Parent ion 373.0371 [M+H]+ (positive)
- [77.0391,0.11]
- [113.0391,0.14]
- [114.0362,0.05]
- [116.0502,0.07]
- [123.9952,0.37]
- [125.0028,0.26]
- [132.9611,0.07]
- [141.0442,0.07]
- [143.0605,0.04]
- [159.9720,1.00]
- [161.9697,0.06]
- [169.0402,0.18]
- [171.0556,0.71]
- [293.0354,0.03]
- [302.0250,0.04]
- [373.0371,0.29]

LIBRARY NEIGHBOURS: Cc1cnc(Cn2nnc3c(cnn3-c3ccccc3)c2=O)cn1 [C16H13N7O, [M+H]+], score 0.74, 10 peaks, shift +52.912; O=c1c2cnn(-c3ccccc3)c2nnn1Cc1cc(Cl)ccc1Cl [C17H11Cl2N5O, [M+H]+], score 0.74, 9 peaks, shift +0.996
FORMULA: C16H10Cl2N6O
FRAGMENTS: 159.9720 C6H4Cl2N+, 123.9952 C6H3ClN+, 77.0391 C6H5+
SMILES: O=c1c2cnn(-c3ccccc3)c2nnn1Cc1ncc(Cl)cc1Cl
INSTRUMENT: Bruker timsTOF Pro 2
COLLISION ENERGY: 20/40/60 eV combined
CCS: 183.8
